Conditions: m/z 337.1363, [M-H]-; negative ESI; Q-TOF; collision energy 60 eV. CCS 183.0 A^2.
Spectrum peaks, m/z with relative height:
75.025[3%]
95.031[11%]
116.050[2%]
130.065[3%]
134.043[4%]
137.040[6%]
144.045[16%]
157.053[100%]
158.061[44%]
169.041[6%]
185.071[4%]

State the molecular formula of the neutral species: C20H19FN2O2
Enter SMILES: O=c1[nH]c2ccccc2cc1CN1CCOC(c2cccc(F)c2)C1
